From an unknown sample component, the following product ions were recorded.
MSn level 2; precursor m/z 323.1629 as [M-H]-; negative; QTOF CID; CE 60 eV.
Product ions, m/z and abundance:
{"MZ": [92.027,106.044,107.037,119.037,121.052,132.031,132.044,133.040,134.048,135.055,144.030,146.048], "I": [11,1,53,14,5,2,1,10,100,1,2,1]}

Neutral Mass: 324.1699
Precursor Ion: C17H19N6O-
Fragments: 134.048 C5H4N5-; 121.052 C5H5N4-; 119.037 C5H3N4-
Diagnostic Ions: 134.048 = deprotonated adenine
Formula: C17H20N6O
Rdbe: 11
Groups: amide, benzene ring, imidazole, pyrimidine
Smiles: C(C)CCc1ccc(NC(=O)Cn2cnc3c(N)ncnc32)cc1
Name: 2-(6-amino-9H-purin-9-yl)-N-(4-butylphenyl)acetamide
